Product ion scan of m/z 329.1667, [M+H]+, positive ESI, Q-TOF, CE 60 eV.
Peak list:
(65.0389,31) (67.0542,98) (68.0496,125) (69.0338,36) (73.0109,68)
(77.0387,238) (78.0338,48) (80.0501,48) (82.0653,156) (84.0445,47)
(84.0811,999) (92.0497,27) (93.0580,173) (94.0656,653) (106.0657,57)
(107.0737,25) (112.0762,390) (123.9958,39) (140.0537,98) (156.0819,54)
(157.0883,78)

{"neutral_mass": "328.1587", "fragments": "112.0762 C6H10NO+; 94.0656 C6H8N+; 84.0811 C5H10N+; 82.0653 C5H8N+; 77.0387 C6H5+", "diagnostic_ions": "84.0811 = tetrahydropyridinium (piperidine type); 77.0387 = phenyl", "formula": "C19H21FN2O2", "smiles": "O=C(Nc1cccc(COc2cccc(F)c2)c1)C1CCNCC1", "name": "N-{3-[(3-fluorophenoxy)methyl]phenyl}piperidine-4-carboxamide"}
